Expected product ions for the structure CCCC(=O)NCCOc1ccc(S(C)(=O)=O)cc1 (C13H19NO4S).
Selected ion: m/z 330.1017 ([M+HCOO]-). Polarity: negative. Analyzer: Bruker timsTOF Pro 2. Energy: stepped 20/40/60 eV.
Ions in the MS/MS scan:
- over 30%: 155.986 171.012 [C7H7O3S-]
- 5 to 30%: 108.021 155.991
CCS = 179.9
